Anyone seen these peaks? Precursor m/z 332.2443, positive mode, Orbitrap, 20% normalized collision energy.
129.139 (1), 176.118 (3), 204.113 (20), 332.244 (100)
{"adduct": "[M+H]+", "candidate_formulas": "C18H29N5O (-0.6 ppm), C18H37NS2 (+0.8 ppm), C13H29F4N5 (+3.4 ppm), C17H33NO5 (+3.5 ppm), C15H30FN5O2 (-4.0 ppm)", "formula": "C18H29N5O", "fragments": "204.113 C11H14N3O+; 176.118 C10H14N3+", "groups": "amide, tertiary amine, piperidine, piperazine, pyrimidine", "smiles": "CCCN1CCN(C(=O)C2CCCN(c3nccc(C)n3)C2)CC1", "name": "4-METHYL-2-[3-(4-PROPYLPIPERAZINE-1-CARBONYL)PIPERIDIN-1-YL]PYRIMIDINE"}
